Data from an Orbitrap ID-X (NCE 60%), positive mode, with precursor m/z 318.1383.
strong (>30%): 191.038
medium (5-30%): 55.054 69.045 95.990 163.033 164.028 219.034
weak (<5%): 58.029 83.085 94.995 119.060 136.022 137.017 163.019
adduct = [M+H]+
formula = C15H19N5OS
precursor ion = C15H20N5OS+
fragments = 219.034 C9H7N4OS+, 191.038 C8H7N4S+, 164.028 C7H6N3S+, 95.990 C4H2NS+, 69.045 C3H5N2+
groups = amide; thioether; pyrazole
smiles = O=C(CSc1ccc(-n2cccn2)nn1)NC1CCCCC1
